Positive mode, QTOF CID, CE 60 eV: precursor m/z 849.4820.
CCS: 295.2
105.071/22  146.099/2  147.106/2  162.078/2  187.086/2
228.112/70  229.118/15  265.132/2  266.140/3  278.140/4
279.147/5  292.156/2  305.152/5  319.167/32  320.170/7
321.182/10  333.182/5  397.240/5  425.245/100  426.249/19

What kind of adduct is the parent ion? [2M+H]+. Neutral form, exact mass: 424.2375. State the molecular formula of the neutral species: C26H28N6. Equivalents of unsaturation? 16. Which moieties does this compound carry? tertiary amine; benzene ring; pyridine; piperazine. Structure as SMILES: Cc1ccccc1Cn1c(-c2ccccn2)nnc1N1CCN(Cc2ccccc2)CC1.
